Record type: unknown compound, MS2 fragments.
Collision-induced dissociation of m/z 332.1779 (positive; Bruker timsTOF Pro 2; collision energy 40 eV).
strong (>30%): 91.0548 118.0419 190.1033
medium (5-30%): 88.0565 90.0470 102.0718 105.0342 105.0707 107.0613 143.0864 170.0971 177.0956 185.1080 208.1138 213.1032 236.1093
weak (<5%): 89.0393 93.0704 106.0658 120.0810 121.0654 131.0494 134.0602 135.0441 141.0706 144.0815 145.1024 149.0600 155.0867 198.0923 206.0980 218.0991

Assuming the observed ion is [M+H]+, M is 332.1779 - 1.0073 = 331.1706 Da.
Elemental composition C18H22FN3O2 (+3.1 ppm, RDBE 9), picked from 36 formulas within 10 ppm.
Working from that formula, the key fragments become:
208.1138 C12H15FNO+, loss of C6H8N2O
190.1033 C12H13FN+, loss of C6H10N2O2
177.0956 C11H12FN+, loss of C7H11N2O2
105.0707 C5H10FO+, loss of C13H13N3O
102.0718 C5H9FN+, loss of C13H14N2O2
91.0548 C7H7+, loss of C11H16FN3O2; benzyl/tropylium
88.0565 C4H7FN+, loss of C14H16N2O2
Top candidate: [(2S,4S)-1-{4-[(3,5-dimethyl-1H-pyrazol-1-yl)methyl]benzoyl}-4-fluoropyrrolidin-2-yl]methanol, C18H22FN3O2, SMILES Cc1cc(C)n(Cc2ccc(C(=O)N3CC(F)CC3CO)cc2)n1
